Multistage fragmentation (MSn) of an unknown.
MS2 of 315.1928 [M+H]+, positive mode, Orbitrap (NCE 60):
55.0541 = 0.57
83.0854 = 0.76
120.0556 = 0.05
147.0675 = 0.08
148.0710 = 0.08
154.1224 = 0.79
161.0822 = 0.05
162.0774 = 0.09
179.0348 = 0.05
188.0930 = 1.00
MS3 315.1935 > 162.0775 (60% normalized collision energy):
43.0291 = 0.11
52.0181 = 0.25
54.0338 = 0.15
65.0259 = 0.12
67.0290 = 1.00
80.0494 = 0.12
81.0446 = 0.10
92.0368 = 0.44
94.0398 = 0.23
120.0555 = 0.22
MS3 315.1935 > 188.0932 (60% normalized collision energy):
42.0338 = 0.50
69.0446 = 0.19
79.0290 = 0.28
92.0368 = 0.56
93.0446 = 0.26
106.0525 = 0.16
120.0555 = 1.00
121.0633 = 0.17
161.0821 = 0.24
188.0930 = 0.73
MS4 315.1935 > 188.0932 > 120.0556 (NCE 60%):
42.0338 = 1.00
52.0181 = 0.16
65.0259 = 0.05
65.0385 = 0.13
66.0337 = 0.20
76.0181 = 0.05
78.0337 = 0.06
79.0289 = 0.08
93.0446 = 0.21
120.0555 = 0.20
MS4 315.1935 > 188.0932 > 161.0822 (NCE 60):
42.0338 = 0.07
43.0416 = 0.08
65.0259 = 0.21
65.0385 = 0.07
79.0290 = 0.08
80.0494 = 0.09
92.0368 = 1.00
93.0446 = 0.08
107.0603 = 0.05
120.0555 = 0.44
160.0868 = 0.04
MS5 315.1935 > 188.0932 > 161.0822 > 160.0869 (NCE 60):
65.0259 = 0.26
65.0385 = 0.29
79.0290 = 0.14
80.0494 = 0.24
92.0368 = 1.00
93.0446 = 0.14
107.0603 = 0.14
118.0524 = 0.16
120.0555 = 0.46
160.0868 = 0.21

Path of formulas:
C16H23N6O+ -(C9H15NO)-> C7H8N5+
C16H23N6O+ -(C7H13NO)-> C9H10N5+ -(C3H4N2)-> C6H6N3+
C16H23N6O+ -(C7H13NO)-> C9H10N5+ -(CHN)-> C8H9N4+
FORMULA: C16H22N6O
SMILES: O=C(NCCNc1ccc(-n2cccn2)nn1)C1CCCCC1
NAME: N-(2-((6-(1H-pyrazol-1-yl)pyridazin-3-yl)amino)ethyl)cyclohexanecarboxamide
